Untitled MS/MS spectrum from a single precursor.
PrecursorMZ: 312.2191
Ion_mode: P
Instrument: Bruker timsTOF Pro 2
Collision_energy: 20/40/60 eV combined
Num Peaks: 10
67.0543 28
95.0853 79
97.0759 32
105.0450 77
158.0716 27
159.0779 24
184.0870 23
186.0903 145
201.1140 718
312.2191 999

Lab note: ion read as [M+H]+, so M = 312.2191 - 1.0073 = 311.2118 Da.
Q: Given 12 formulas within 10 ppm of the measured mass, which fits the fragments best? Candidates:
C15H26FN5O -1.0 ppm, 12%
C18H25N5 +2.7 ppm, 91%
C15H29N5S -8.2 ppm, 12%
Best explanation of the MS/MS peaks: C18H25N5 (+2.7 ppm, RDBE 9).
Can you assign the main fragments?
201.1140 C11H13N4+, loss of C7H13N
186.0903 C10H10N4+, loss of C8H16N
105.0450 C6H5N2+, loss of C12H21N3
97.0759 C5H9N2+, loss of C13H17N3
95.0853 C7H11+, loss of C11H15N5
Our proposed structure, CCc1cc(NC2CCC(CN)CC2)nc(-c2ccncc2)n1, matches the formula C18H25N5.
